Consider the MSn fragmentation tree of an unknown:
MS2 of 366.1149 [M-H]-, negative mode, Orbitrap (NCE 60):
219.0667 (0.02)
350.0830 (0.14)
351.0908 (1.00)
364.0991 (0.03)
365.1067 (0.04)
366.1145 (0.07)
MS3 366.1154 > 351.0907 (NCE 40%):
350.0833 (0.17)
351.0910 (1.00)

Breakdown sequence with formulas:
C22H13FN5- -(CH3)-> C21H10FN5-
{"formula": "C22H14FN5", "smiles": "Cc1[nH]c2ccc(F)cc2c1-c1nc2c3cccnc3c3ncccc3c2[nH]1"}
